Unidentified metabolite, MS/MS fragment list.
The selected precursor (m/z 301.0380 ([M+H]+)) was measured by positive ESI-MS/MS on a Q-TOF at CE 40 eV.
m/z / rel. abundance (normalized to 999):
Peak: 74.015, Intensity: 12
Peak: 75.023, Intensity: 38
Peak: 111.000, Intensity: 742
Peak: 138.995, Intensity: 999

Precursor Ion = C15H10ClN2O3+
Fragments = 111.000 C6H4Cl+, 75.023 C6H3+
Formula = C15H9ClN2O3
Rdbe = 12
Smiles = O=C(O)c1ccccc1-c1nnc(-c2cccc(Cl)c2)o1
